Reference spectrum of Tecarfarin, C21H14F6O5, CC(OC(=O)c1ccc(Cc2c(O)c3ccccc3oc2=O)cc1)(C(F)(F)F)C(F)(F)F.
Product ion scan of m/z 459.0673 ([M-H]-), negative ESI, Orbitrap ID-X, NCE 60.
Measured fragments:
68.996 23
93.035 6
111.006 100
174.032 10
179.087 6
181.009 4
195.081 10
206.073 11
207.081 36
221.060 10
223.076 19
249.055 14
250.063 21
251.071 10
267.066 18
295.060 41
